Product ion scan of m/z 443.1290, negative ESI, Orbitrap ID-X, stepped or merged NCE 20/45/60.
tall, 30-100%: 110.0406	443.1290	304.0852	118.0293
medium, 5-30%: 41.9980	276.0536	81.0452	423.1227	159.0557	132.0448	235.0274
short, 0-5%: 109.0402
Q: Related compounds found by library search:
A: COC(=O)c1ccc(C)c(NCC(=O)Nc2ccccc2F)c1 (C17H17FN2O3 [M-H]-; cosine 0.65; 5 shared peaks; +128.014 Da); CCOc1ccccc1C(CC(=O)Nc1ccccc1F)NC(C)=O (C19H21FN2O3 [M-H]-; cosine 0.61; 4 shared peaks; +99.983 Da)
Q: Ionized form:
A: [M-H]-
Q: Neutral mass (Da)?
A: 444.1364
Q: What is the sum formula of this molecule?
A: C22H22ClFN4O3
Q: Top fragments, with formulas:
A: 304.0852 C15H15ClN3O2-, 276.0536 C13H11ClN3O2-, 118.0293 C7H4NO-, 110.0406 C6H5FN-, 41.9980 CNO-
Q: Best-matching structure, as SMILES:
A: O=C(CN1CCC2(CC1)NC(=O)N(Cc1ccc(Cl)cc1)C2=O)Nc1ccccc1F
